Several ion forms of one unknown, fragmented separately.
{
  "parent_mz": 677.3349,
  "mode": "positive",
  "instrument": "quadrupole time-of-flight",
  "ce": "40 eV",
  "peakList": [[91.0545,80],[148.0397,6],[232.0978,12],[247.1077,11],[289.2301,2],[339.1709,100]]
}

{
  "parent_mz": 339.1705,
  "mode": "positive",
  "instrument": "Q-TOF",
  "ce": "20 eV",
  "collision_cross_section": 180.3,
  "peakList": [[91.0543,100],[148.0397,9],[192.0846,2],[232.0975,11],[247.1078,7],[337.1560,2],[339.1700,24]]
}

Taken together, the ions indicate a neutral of 338.1638 from 677.3349 as [2M+H]+, 338.1632 from 339.1705 as [M+H]+.
Q: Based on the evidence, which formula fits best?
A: C20H22N2O3
Q: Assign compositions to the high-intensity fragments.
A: from the [2M+H]+ precursor, 339.1709 C20H23N2O3+, 247.1077 C13H15N2O3+, 232.0978 C13H14NO3+, 148.0397 C8H6NO2+, 91.0545 C7H7+
Q: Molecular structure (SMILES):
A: NC(=O)c1ccc(C(=O)N2CCC(COCc3ccccc3)C2)cc1
Q: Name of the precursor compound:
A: 4-{3-[(benzyloxy)methyl]pyrrolidine-1-carbonyl}benzamide
